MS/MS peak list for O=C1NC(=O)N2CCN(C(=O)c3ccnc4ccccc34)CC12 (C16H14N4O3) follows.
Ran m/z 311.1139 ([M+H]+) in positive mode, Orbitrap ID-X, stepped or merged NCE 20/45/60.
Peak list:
{mass=95.0602, height=2 [C5H7N2+] / mass=128.0494, height=23 [C9H6N+] / mass=129.0572, height=51 [C9H7N+] / mass=130.0651, height=44 [C9H8N+] / mass=133.0522, height=5 / mass=156.0444, height=34 [C10H6NO+] / mass=158.0601, height=3 [C10H8NO+] / mass=166.0613, height=2 [C7H8N3O2+] / mass=185.0712, height=3 [C11H9N2O+] / mass=311.1141, height=100 [C16H15N4O3+]}
